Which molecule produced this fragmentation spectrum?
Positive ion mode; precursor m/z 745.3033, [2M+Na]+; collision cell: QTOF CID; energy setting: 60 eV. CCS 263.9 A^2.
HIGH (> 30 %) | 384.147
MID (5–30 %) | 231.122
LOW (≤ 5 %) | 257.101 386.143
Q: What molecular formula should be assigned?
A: C17H23N5O2S
Q: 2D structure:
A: Cc1cscc1CNC(=O)NC1CCCN(c2nccn(C)c2=O)C1
